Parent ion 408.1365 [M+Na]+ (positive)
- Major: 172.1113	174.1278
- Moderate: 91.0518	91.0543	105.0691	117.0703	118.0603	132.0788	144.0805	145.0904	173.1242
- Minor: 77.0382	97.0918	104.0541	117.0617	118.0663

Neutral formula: C20H23N3O3S
Which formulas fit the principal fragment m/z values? 174.1278 C12H16N+, 144.0805 C10H10N+, 118.0663 C8H8N+, 117.0703 C9H9+, 105.0691 C8H9+, 91.0543 C7H7+, 77.0382 C6H5+
What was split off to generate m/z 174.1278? C8H7N2NaO3S
Substructure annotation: aniline nitrogen, sulfonamide, benzene ring, pyrrolidine
Structure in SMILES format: CC(NS(=O)(=O)Cc1noc2ccccc12)c1cccc(N2CCCC2)c1
What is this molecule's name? 1-(1,2-benzoxazol-3-yl)-N-{1-[3-(pyrrolidin-1-yl)phenyl]ethyl}methanesulfonamide
Instrument: Bruker timsTOF Pro 2
Energy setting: 60 eV
Collision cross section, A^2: 192.1
